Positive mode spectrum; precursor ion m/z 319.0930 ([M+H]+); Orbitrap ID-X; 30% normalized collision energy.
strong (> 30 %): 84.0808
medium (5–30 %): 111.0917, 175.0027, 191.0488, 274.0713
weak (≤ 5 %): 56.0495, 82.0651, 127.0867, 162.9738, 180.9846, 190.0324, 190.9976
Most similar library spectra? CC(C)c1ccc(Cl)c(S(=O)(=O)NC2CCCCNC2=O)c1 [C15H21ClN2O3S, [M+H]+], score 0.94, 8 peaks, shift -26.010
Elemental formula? C13H16F2N2O3S
Fragment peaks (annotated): 175.0027 C7H5F2OS+; 111.0917 C6H11N2+; 84.0808 C5H10N+
Top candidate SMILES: Cc1cc(F)c(S(=O)(=O)NC2CCCCNC2=O)cc1F
